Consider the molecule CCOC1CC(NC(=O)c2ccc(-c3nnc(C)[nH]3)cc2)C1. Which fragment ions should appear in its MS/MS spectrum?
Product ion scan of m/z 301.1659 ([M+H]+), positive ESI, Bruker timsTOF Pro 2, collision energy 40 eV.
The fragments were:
Mass | rel. int. | Ion
----- | ----- | -----
186.0668 | 100 | C10H8N3O+
158.0720 | 99 | C9H8N3+
131.0610 | 4 | 
117.0455 | 8 | 
90.0343 | 3 | C6H4N+
Ion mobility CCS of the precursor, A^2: 176.8
